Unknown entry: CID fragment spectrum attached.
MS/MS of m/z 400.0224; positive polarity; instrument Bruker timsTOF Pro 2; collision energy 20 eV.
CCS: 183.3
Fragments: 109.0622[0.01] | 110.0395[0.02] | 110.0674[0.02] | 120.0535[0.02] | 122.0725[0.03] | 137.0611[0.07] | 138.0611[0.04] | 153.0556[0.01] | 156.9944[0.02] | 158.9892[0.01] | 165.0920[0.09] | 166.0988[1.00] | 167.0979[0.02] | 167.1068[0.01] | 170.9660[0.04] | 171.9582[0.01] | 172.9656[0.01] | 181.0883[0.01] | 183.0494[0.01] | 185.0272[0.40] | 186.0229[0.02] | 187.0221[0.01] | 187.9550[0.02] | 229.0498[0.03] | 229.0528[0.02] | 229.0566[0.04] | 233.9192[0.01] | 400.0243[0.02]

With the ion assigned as [M+H]+, the free molecule has mass 400.0224 - 1.0073 = 399.0151.
Elemental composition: C16H18BrNO4S, +2.8 ppm, RDBE 8.
Fragment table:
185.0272 C8H9O3S+, loss of C8H10BrNO
166.0988 C10H14O2+, loss of C6H5BrNO2S
165.0920 C10H13O2+, loss of C6H6BrNO2S
137.0611 C8H9O2+, loss of C8H10BrNO2S
The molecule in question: N-(4-bromophenyl)-2,5-diethoxybenzene-1-sulfonamide (C16H18BrNO4S), SMILES CCOc1ccc(OCC)c(S(=O)(=O)Nc2ccc(Br)cc2)c1.
